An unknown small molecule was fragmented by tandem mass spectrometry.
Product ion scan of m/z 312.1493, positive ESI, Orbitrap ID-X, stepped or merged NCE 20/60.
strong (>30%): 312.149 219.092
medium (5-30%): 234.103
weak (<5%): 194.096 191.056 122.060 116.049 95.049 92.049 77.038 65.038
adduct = [M+H]+
formula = C21H17N3
smiles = Cc1ccc2nc(-c3ccccc3)nc(-c3ccc(N)cc3)c2c1
